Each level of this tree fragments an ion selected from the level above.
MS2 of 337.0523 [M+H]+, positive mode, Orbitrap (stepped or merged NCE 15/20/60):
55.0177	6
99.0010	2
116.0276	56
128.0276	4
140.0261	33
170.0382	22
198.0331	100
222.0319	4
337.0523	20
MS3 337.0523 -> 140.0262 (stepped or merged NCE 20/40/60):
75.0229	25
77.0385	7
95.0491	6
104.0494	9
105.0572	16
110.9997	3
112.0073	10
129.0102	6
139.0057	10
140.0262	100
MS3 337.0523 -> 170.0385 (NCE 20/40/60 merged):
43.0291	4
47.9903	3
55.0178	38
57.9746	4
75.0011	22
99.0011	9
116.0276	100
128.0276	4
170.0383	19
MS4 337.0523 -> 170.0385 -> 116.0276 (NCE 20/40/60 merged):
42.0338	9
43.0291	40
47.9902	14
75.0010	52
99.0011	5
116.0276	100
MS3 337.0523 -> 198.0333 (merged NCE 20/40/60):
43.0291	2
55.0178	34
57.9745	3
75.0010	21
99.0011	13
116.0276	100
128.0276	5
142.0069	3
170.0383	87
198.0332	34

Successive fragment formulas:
C14H14ClN4O2S+ -(C7H7N3O2S)-> C7H7ClN+
C14H14ClN4O2S+ -(C8H6ClNO)-> C6H8N3OS+ -(C3H2O)-> C3H6N3S+
C14H14ClN4O2S+ -(C7H6ClN)-> C7H8N3O2S+
{"formula": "C14H13ClN4O2S", "smiles": "Cc1nnc(NC(=O)C2CC(=O)N(c3ccc(Cl)cc3)C2)s1"}
